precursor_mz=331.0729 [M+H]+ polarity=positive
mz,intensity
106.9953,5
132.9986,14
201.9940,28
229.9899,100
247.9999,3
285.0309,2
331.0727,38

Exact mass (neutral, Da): 330.0650
Which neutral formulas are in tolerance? C14H13F3N2O2S (+1.9 ppm), C15H14F3O3P (+7.1 ppm), C15H12FN4O2P (-7.8 ppm); 99 CHNOPSFCl formulas within 10 ppm
State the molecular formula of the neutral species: C14H13F3N2O2S
Translate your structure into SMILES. CCOC1CN(C(=O)c2cccc3sc(C(F)(F)F)nc23)C1
MS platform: Bruker timsTOF Pro 2
Energy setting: stepped 20/40/60 eV
CCS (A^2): 168.5
